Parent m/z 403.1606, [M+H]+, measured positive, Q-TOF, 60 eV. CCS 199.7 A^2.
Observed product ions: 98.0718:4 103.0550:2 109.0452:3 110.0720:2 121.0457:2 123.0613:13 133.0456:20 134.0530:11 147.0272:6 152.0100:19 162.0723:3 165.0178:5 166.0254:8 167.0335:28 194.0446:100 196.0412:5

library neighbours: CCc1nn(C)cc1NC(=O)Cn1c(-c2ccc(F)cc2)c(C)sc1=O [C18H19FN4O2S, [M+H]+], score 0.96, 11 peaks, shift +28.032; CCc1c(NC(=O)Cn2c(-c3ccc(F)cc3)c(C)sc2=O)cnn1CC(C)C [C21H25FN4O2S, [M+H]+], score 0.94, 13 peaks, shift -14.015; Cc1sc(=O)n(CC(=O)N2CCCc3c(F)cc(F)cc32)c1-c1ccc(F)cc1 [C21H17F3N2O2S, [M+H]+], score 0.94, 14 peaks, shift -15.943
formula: C20H23FN4O2S
fragments: 194.0446 C10H9FNS+; 98.0718 C4H8N3+
groups: amide, benzene ring, pyrazole, thiazole, aryl fluoride
smiles: CCC(C)n1nc(NC(=O)Cn2c(-c3ccc(F)cc3)c(C)sc2=O)cc1C
